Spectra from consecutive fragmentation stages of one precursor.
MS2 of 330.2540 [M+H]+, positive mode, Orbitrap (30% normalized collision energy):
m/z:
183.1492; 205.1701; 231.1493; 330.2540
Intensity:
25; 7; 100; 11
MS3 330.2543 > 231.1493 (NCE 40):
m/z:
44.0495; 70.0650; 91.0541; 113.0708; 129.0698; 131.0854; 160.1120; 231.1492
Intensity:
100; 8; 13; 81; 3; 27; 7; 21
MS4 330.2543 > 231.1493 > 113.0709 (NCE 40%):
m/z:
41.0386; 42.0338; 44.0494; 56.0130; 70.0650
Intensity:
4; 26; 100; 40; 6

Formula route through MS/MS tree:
C20H32N3O+ -(C6H13N)-> C14H19N2O+ -(C9H10)-> C5H9N2O+
FORMULA	C20H31N3O
SMILES	O=C(NCCCN1CCC(c2ccccc2)C1)NC1CCCCC1
